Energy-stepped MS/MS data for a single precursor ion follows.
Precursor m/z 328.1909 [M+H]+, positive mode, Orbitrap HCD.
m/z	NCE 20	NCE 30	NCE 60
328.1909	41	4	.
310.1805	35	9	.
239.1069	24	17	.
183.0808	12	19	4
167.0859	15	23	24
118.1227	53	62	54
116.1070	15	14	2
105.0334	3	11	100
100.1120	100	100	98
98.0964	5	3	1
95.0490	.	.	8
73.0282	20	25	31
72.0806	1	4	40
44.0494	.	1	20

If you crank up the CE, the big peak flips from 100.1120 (C6H14N+) to 105.0334 (C7H5O+).
1. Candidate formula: C20H25NO3
2. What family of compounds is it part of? Benzene and substituted derivatives / Diphenylmethanes
3. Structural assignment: CCN(CC)CCOC(=O)C(O)(c1ccccc1)c1ccccc1
4. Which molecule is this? Benactyzine
